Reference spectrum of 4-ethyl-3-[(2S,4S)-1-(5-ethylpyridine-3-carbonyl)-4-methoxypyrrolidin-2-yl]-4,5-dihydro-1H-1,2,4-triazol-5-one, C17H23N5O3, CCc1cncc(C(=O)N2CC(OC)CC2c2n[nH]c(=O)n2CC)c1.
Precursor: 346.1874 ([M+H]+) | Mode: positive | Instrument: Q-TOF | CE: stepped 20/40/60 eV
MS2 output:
77.039 | 12; 78.036 | 5; 79.055 | 10; 80.052 | 2; 106.066 | 81
134.061 | 100; 136.051 | 9; 164.083 | 67; 207.114 | 27; 233.129 | 2
247.120 | 4; 314.162 | 13; 346.188 | 99
Collision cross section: 181.4
